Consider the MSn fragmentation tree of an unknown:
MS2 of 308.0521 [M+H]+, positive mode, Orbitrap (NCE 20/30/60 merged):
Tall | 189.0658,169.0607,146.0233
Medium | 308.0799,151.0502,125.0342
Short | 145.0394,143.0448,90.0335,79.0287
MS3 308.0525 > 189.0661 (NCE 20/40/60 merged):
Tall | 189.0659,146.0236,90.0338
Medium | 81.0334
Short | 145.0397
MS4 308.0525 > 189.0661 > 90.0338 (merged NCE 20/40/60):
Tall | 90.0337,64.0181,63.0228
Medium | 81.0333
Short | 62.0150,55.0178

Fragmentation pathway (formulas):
C13H14N3O2S2+ -(C3H5NS2)-> C10H9N2O2+
1. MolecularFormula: C13H13N3O2S2
2. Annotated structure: O=c1[nH]c2ccccc2c(=O)n1CCSC1=NCCS1
